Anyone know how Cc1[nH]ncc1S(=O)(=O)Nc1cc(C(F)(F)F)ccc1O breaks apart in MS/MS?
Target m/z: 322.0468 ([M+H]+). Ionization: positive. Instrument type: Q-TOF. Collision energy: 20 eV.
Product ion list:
83.0605 (100), 145.0071 (95), 147.0227 (33), 176.0323 (11), 177.0402 (14), 219.9879 (73), 302.0409 (77), 322.0478 (90)
